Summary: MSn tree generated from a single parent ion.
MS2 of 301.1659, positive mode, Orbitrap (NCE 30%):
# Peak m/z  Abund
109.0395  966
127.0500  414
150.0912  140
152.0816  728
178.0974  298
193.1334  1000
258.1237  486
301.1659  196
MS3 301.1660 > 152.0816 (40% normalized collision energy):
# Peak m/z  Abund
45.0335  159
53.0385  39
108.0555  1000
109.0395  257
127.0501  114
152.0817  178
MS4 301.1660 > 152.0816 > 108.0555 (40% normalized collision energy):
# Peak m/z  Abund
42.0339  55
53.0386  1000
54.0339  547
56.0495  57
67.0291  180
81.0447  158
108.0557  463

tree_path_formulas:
C16H21N4O2+ -(C9H11NO)-> C7H10N3O+ -(C2H4O)-> C5H6N3+
{"adduct": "[M+H]+", "formula": "C16H20N4O2", "smiles": "COc1cccc(N2CCN(C(=O)c3[nH]ncc3C)CC2)c1"}
